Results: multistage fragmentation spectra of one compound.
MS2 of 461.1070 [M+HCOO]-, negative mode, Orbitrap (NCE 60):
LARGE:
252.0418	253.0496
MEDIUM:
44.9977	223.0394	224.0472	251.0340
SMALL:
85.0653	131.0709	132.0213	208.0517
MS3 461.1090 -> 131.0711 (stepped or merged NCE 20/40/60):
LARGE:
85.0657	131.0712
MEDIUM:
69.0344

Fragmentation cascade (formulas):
C22H21O11- -(C16H10O8)-> C6H11O3-
Formula	C21H20O9
Smiles	O=c1c(-c2ccc(O)cc2)coc2cc(OC3OC(CO)C(O)C(O)C3O)ccc12
Name	Daidzin
Reported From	Glycine max, Pueraria montana, Trifolium pratense, Pueraria tuberosa and others
